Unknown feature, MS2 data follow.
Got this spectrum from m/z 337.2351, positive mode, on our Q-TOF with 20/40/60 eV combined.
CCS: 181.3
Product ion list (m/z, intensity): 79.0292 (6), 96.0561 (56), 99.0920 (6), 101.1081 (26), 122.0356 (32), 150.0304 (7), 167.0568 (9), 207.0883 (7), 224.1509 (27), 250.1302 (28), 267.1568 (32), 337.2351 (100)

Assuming [M+H]+, subtracting the adduct gives 337.2351 - 1.0073 = 336.2278 Da for the neutral.
10 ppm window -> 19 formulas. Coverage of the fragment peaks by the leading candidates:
C16H28N6O2 +1.3 ppm, 100%
C16H36N2OS2 +2.7 ppm, 58%
C11H29ClN10 +3.9 ppm, 71%
C15H32N2O6 +5.3 ppm, 51%
C14H27F3N6 +8.6 ppm, 49%
The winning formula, C16H28N6O2, shows a +1.3 ppm deviation and RDBE 6.
Reading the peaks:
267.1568 C11H19N6O2+, loss of C5H10
250.1302 C11H16N5O2+, loss of C5H13N
224.1509 C10H18N5O+, loss of C6H11NO
122.0356 C5H4N3O+, loss of C11H25N3O
96.0561 C4H6N3+, loss of C12H23N3O2
Substructures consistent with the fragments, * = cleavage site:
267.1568 *NC(=O)Nc1ccn(CC(=O)N2CCN(C)CC2)n1
250.1302 *C(=O)Nc1ccn(CC(=O)N2CCN(C)CC2)n1
224.1509 *Nc1ccn(CC(=O)N2CCN(C)CC2)n1
96.0561 *Cn1ccc(N*)n1
So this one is 1-{1-[2-(4-methylpiperazin-1-yl)-2-oxoethyl]-1H-pyrazol-3-yl}-3-(pentan-3-yl)urea, C16H28N6O2, with SMILES CCC(CC)NC(=O)Nc1ccn(CC(=O)N2CCN(C)CC2)n1.
